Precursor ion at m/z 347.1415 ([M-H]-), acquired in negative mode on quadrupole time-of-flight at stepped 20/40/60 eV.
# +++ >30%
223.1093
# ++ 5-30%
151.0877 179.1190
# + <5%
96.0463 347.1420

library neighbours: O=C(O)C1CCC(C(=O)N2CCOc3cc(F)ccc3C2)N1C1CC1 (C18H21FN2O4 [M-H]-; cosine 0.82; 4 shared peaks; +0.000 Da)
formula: C18H21FN2O4
fragments: 223.1093 C11H15N2O3-, 179.1190 C10H15N2O-, 151.0877 C8H11N2O-
smiles: C1(C(=O)N2CCOc3ccc(F)cc3C2)CCC(C(=O)O)N1C1CC1
name: 1-cyclopropyl-5-(7-fluoro-2,3,4,5-tetrahydro-1,4-benzoxazepine-4-carbonyl)pyrrolidine-2-carboxylic acid
